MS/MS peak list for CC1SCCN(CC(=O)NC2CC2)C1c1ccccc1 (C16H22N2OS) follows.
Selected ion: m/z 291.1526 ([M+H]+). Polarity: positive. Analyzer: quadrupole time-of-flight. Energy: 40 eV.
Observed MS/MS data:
88.0224	100
91.0552	5
105.0704	5
117.0704	6
127.0872	14
134.0191	11
149.0426	37
173.0753	18
Collision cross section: 166.6
